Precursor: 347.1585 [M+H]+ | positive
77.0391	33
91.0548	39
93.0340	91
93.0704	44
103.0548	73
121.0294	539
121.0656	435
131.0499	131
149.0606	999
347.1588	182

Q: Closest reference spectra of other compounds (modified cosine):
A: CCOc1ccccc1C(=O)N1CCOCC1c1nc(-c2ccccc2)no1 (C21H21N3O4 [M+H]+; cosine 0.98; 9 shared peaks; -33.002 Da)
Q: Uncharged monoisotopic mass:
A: 346.1504
Q: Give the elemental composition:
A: C16H21F3N2O3
Q: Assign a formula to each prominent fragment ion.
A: 93.0704 C7H9+, 93.0340 C6H5O+, 77.0391 C6H5+
Q: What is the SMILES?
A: CCOc1ccccc1C(=O)N1CCN(CC(O)C(F)(F)F)CC1
Q: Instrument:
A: Bruker timsTOF Pro 2
Q: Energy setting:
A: stepped 20/40/60 eV
Q: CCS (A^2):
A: 177.2
